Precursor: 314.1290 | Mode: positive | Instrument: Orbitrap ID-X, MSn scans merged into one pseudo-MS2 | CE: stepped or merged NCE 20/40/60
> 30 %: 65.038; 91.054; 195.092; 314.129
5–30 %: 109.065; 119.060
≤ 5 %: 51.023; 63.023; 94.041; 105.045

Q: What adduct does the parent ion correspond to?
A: [M+H]+
Q: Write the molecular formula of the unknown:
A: C20H15N3O
Q: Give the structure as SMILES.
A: Cc1ccc(-n2c(-c3cccnc3)nc3ccccc3c2=O)cc1
Q: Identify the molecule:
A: 3-(4-methylphenyl)-2-(3-pyridinyl)-4(3H)-quinazolinone
